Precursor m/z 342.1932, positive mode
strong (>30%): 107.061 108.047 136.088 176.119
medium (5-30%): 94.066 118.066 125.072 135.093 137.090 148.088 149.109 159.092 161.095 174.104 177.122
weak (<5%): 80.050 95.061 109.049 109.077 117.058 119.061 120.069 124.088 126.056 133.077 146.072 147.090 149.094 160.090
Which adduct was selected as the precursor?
[M+H]+
From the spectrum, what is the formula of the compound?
C18H23N5O2
Precursor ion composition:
C18H24N5O2+
What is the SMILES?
CC(=O)NCc1cc(OC2CCN(c3cc(C)nc(C)n3)C2)ccn1
Instrument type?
Bruker timsTOF Pro 2
CE:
60 eV
CCS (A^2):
170.4
